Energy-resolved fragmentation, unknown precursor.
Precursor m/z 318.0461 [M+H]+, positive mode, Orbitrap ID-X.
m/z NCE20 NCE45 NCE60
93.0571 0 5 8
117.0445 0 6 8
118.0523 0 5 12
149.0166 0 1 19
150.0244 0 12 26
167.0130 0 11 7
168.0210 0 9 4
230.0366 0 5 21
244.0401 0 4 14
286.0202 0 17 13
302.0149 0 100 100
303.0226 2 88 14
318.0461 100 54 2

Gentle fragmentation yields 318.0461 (C15H13ClN3OS+) as the main ion, while stronger fragmentation makes 302.0149 (C14H9ClN3OS+) the main ion.
- Write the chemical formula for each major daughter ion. 303.0226 C14H10ClN3OS+; 302.0149 C14H9ClN3OS+; 286.0202 C14H9ClN3S+
- Candidate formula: C15H12ClN3OS
- SMILES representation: COc1ccc(Cl)cc1-c1n[nH]c(=S)n1-c1ccccc1
